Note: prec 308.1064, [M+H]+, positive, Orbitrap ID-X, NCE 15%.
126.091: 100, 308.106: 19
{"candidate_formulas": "C14H17N3O3S (+0.2 ppm), C12H11F2N7O (-0.6 ppm), C10H21F3NO2PS (+2.8 ppm), C11H18FN3O4S (-3.5 ppm); 24 CHNOPSFCl formulas within 5 ppm", "formula": "C14H17N3O3S", "smiles": "Cc1occc1-c1nnc(SCC2CCCN(C)C2=O)o1"}
